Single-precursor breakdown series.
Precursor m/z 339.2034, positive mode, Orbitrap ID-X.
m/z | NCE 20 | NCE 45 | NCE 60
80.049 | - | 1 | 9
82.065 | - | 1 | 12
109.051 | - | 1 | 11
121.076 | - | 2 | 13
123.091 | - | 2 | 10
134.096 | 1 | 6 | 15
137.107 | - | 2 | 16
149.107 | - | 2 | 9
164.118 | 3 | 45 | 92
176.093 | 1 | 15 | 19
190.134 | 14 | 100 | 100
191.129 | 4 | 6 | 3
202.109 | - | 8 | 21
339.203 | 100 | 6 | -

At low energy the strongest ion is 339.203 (C17H23N8+), but at high energy 190.134 (C11H16N3+) outgrows it.
Which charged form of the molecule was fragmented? [M+H]+. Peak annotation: 202.109 C10H12N5+, 190.134 C11H16N3+, 176.093 C8H10N5+, 164.118 C9H14N3+, 123.091 C7H11N2+, 121.076 C7H9N2+. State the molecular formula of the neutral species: C17H22N8. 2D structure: C1CN(c2cc(C)nc3ncnn23)CCN1c1nc(C)nc(C)c1C.
